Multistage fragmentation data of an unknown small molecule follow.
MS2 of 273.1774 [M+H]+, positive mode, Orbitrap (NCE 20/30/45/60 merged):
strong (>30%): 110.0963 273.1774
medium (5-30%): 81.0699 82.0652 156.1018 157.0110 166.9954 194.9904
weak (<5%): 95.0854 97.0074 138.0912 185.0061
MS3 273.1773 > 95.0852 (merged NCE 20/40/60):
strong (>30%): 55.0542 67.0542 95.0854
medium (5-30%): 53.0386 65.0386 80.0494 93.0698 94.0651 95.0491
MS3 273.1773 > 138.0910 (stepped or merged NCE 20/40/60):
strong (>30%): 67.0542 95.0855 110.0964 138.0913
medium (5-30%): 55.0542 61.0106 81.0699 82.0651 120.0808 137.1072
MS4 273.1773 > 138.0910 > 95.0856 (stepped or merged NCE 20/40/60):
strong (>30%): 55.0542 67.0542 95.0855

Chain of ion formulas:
C14H23F2N2O+ -(C7H12F2N2O)-> C7H11+
C14H23F2N2O+ -(C6H11F2N)-> C8H12NO+ -(CHNO)-> C7H11+
Write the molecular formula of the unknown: C14H22F2N2O
SMILES: CC1(CNC(=O)C23CCCC2NCC3)CC(F)(F)C1
